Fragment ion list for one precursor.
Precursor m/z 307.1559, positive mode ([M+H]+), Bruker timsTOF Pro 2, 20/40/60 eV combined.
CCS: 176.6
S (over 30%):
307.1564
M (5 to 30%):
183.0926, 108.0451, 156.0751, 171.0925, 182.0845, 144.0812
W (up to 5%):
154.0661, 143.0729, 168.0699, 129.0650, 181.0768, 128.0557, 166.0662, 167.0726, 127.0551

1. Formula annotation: C18H18N4O
2. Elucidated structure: Cn1cccc1C(=O)N1CCc2c(cnn2-c2ccccc2)C1
